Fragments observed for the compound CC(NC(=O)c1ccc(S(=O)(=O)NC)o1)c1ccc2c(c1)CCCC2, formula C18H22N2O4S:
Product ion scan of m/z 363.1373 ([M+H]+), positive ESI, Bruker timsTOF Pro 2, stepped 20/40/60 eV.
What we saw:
159.1180 (100), 117.0700 (21), 131.0867 (7), 205.0269 (7)
